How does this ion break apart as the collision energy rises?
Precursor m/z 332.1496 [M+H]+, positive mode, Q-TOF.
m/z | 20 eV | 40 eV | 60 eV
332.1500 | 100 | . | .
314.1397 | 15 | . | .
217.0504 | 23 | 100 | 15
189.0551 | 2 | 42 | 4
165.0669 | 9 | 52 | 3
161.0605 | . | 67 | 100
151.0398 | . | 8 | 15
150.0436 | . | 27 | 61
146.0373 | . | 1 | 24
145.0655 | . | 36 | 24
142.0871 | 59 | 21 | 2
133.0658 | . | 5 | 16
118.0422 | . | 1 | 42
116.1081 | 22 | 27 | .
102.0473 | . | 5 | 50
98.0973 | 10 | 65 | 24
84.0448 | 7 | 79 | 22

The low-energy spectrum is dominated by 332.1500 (C18H22NO5+), the high-energy spectrum by 161.0605 (C10H9O2+).
Main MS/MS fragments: 314.1397 C18H20NO4+; 217.0504 C12H9O4+; 189.0551 C11H9O3+; 161.0605 C10H9O2+; 146.0373 C9H6O2+; 145.0655 C10H9O+; 142.0871 C7H12NO2+; 133.0658 C9H9O+. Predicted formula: C18H21NO5. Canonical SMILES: COc1ccc2c(CC(=O)N3CC(C)OC(C)C3)cc(=O)oc2c1.
